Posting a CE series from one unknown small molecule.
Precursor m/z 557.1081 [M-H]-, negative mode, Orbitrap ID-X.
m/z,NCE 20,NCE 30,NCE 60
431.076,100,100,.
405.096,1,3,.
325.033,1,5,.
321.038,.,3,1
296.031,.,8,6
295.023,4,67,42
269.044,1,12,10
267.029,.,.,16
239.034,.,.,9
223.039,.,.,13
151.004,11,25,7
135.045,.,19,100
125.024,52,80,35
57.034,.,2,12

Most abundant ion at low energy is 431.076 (C24H15O8-); at high energy it is 135.045 (C8H7O2-).
fragments	431.076 C24H15O8-, 295.023 C16H7O6-, 269.044 C15H9O5-, 267.029 C15H7O5-, 223.039 C14H7O3-, 135.045 C8H7O2-, 125.024 C6H5O3-, 57.034 C3H5O-
formula	C30H22O11
smiles	c1c(O)c2c(c(C3C(=O)c4c(O)cc(O)cc4OC3c3ccc(O)c(O)c3)c1O)OC(c1ccc(O)cc1)CC2=O
